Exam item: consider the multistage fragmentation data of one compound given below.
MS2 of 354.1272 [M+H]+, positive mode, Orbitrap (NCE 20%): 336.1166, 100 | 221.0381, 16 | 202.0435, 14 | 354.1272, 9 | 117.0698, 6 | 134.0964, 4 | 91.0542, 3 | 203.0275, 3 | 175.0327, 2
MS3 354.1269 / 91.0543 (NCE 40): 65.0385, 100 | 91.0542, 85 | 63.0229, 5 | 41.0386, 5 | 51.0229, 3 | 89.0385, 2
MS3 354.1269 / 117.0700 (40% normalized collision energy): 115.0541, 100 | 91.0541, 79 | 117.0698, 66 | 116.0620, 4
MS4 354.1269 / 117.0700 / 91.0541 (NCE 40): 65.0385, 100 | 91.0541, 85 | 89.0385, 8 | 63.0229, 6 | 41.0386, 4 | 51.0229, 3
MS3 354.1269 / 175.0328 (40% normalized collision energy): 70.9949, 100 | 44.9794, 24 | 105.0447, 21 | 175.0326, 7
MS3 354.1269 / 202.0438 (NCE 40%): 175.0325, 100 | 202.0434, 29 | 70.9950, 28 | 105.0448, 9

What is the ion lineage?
C19H20N3O2S+, minus C12H13N3O2S gives C7H7+
C19H20N3O2S+, minus C10H11N3O2S gives C9H9+, minus C2H2 gives C7H7+
C19H20N3O2S+, minus C10H13NO2 gives C9H7N2S+
C19H20N3O2S+, minus C9H12O2 gives C10H8N3S+
Q: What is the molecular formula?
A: C19H19N3O2S
Q: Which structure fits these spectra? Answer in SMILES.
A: O=C(Cc1csc(-c2ccccn2)n1)NC(CO)Cc1ccccc1
